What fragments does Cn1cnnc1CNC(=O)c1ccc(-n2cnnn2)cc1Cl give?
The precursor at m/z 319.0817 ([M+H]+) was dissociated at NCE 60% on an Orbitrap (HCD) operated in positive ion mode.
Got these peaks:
MZ	INTENSITY	Annotation
179.0008	0.39
151.0060	0.14
142.0056	0.14
123.9950	0.61	C6H3ClN+
113.0824	0.09	C4H9N4+
96.0558	0.12	C4H6N3+
84.0558	1.00	C3H6N3+
